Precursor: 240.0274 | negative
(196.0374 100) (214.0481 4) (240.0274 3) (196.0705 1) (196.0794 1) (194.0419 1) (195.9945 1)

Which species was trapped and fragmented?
[M-H]-
Anyone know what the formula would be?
C11H6F3NO2
Fragment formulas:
196.0374 C10H5F3N-
Parent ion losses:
CO2 (carbon dioxide) to 196.0374
Can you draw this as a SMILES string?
O=C(O)c1cnc2ccccc2c1C(F)(F)F
What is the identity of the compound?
4-(trifluoromethyl)quinoline-3-carboxylic Acid
Instrument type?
Orbitrap ID-X
Energy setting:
NCE 20
